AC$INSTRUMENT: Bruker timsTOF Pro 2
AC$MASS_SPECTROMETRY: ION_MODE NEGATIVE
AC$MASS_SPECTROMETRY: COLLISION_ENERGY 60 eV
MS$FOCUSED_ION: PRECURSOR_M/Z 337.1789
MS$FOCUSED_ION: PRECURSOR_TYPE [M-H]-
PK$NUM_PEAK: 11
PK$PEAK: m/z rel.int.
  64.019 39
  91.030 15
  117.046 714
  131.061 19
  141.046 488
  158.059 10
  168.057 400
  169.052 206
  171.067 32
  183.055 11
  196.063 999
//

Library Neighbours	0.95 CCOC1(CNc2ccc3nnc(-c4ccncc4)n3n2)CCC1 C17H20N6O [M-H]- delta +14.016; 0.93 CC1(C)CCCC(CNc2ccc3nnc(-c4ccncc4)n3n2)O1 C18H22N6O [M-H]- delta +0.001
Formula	C18H22N6O
Precursor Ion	C18H21N6O-
Fragments	196.063 C10H6N5-
Smiles	CCOC1(CNc2ccc3nnc(-c4ccncc4)n3n2)CCCC1
